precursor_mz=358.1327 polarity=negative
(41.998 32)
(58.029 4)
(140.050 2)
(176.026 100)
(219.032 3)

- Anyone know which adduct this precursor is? [M-H]-
- Theoretical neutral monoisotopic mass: 359.1401
- Candidate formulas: C19H22ClN3O2 (-0.2 ppm), C11H24Cl2FN7O (-1.0 ppm), C12H22ClN9S (-2.1 ppm), C14H22ClF4N3O (+3.4 ppm), C11H19FN9O2P (+4.6 ppm); 31 CHNOPSFCl formulas within 5 ppm
- Which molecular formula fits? C19H22ClN3O2
- Assign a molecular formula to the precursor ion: C19H21ClN3O2-
- Identify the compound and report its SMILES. CC(=O)NC1CCC(NC(=O)c2cc(-c3ccc(Cl)cc3)c[nH]2)CC1
- MS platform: Orbitrap ID-X
- Energy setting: NCE 60%
